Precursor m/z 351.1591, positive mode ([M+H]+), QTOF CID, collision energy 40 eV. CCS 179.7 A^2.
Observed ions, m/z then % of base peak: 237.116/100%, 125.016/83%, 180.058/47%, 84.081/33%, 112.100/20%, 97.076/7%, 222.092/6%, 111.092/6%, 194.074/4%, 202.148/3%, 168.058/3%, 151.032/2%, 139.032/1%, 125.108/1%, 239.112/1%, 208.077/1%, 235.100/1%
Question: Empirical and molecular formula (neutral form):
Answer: C17H23ClN4O2
Question: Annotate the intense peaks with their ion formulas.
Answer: 237.116 C13H18ClN2+; 180.058 C10H11ClN+; 125.016 C7H6Cl+; 112.100 C6H12N2+; 84.081 C5H10N+
Question: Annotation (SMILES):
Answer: C1CN(C(C)c2nc(COC)no2)CCN1Cc1ccccc1Cl
Question: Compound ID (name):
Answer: 1-[(2-chlorophenyl)methyl]-4-{1-[3-(methoxymethyl)-1,2,4-oxadiazol-5-yl]ethyl}piperazine
